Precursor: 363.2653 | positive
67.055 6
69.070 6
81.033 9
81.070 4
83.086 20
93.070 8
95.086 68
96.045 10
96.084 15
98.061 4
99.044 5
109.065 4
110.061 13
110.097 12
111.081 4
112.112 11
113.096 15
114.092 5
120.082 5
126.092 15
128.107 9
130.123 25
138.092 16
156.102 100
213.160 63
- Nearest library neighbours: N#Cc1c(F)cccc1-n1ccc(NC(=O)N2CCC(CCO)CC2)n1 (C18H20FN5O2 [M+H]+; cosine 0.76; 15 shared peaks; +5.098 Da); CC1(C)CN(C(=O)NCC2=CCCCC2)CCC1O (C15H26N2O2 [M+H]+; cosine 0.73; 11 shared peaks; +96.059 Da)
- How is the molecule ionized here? [M+H]+
- Anyone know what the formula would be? C21H34N2O3
- Structure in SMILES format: CC(COc1ccc(C(C)(C)C)cc1)NC(=O)N1CC(C)C(C)(CO)C1
- MS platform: Bruker timsTOF Pro 2
- Which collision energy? 40 eV
- Collision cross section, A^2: 205.5
